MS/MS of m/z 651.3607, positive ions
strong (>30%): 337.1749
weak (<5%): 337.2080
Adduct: [2M+Na]+
Formula: C16H22N6O
Precursor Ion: C32H44N12NaO2+
Fragments: 337.1749 C16H22N6NaO+
Instrument: Bruker timsTOF Pro 2
Collision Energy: 20/40/60 eV combined
Ccs: 249.6
